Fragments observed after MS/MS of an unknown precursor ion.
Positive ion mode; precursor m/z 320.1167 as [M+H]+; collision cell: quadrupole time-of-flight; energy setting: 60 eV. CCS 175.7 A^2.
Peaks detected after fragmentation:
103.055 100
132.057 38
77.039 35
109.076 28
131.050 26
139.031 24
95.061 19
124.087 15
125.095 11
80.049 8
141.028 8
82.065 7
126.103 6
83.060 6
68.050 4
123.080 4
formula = C16H18ClN3O2
smiles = CCc1nn(C)cc1NC(=O)C1COc2ccc(Cl)cc2C1
name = 6-chloro-N-(3-ethyl-1-methyl-1H-pyrazol-4-yl)-3,4-dihydro-2H-1-benzopyran-3-carboxamide
